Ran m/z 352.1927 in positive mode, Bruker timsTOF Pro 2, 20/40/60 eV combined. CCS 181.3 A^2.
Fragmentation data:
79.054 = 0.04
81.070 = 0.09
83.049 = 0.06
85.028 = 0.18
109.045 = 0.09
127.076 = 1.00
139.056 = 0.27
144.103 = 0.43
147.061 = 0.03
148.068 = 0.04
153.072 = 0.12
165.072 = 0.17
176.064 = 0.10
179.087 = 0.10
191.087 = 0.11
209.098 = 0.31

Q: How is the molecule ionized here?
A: [M+H]+
Q: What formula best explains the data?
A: C19H26FNO4
Q: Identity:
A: N-[4-(2-fluoro-3-methoxyphenyl)oxan-4-yl]-3-(oxolan-2-yl)propanamide
Q: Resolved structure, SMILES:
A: COc1cccc(C2(NC(=O)CCC3CCCO3)CCOCC2)c1F
